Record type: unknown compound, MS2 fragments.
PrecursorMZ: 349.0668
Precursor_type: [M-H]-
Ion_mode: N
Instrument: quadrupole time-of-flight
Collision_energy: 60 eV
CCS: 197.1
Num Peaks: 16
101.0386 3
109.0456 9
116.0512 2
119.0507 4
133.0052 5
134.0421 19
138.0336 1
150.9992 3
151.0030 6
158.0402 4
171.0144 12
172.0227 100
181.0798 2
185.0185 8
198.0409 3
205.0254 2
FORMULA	C16H15FN2O4S
RDBE	10
GROUPS	carboxylic acid; amide; benzene ring; morpholine; thiazole; aryl fluoride
NAME	4-{2-[(2-fluorophenyl)methyl]-1,3-thiazole-4-carbonyl}morpholine-2-carboxylic acid
SMILES	O=C(O)C1CN(C(=O)c2csc(Cc3ccccc3F)n2)CCO1
